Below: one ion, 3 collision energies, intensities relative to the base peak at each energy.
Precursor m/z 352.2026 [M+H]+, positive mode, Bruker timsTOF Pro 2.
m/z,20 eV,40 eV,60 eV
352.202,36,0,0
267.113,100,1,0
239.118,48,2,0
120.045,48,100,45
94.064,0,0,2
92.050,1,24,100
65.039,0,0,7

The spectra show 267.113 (C16H15N2O2+) as the strongest signal at low energy, with 92.050 (C6H6N+) taking its place at high energy.
Q: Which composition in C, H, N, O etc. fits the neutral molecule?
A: C21H25N3O2
Q: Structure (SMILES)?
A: Cc1ccc(N(CC(=O)N2CCCCC2)C(=O)c2ccc(C)nc2)cc1
